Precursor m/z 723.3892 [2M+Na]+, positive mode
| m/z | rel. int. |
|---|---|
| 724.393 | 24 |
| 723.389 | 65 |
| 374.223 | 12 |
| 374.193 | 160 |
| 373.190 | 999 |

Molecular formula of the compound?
C22H26N2O2
Sum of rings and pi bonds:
11
MS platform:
Bruker timsTOF Pro 2
Collision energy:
20 eV
CCS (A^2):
283.7
